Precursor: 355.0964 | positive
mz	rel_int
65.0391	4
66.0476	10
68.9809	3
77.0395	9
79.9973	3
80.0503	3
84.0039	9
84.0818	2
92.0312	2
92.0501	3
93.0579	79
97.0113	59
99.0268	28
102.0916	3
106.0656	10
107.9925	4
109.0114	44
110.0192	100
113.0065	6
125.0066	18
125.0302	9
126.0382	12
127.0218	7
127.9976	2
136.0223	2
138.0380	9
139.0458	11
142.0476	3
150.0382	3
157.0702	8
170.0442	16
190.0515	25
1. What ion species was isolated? [M+H]+
2. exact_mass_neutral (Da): 354.0883
3. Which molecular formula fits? C13H20F2N2O3S2
4. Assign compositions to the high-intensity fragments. 99.0268 C5H7S+, 66.0476 C5H6+, 65.0391 C5H5+
5. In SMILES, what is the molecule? CC(C)(C)C(=O)NCCc1ccc(S(=O)(=O)NCC(F)F)s1
6. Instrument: Bruker timsTOF Pro 2
7. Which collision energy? 60 eV
8. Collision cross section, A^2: 177.8
